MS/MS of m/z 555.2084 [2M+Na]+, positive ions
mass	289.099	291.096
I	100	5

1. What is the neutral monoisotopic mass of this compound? 266.1089
2. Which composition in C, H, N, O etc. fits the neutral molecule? C13H18N2O2S
3. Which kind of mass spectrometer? Bruker timsTOF Pro 2
4. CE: 20/40/60 eV combined
5. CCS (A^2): 220.4
